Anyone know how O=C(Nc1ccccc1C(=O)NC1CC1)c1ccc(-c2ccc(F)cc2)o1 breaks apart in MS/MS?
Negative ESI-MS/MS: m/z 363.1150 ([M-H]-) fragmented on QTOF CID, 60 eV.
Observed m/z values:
strong (>30%): 118.029 [C7H4NO-] 119.031 141.034 [C10H5O-] 145.041 [C8H5N2O-] 161.037
medium (5-30%): 90.036 95.031 [C6H4F-] 201.066 [C11H9N2O2-]
weak (<5%): 113.038 116.037 123.025 132.044 [C8H6NO-] 157.050 159.055 [C9H7N2O-] 221.072 [C14H9N2O-]
Collision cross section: 187.2
